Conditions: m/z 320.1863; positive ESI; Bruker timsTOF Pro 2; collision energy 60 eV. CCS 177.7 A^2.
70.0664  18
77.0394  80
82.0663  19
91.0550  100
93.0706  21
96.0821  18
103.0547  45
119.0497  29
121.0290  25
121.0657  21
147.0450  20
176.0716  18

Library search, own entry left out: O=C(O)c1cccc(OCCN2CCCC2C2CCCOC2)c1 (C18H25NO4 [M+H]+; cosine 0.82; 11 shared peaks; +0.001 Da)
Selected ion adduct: [M+H]+
Formulas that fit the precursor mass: C18H25NO4 (+2.1 ppm), C16H30FNS2 (-4.2 ppm), C15H29NO4S (-8.5 ppm); 20 CHNOPSFCl formulas within 10 ppm
Provide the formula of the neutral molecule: C18H25NO4
Which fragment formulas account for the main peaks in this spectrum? 147.0450 C9H7O2+, 121.0657 C8H9O+, 121.0290 C7H5O2+, 119.0497 C8H7O+, 103.0547 C8H7+, 93.0706 C7H9+, 91.0550 C7H7+, 77.0394 C6H5+
Substructure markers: 77.0394 = phenyl
Contained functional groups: carboxylic acid; tertiary amine; benzene ring
Inferred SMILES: O=C(O)c1cccc(OCCN2CCOCC(C3CCC3)C2)c1
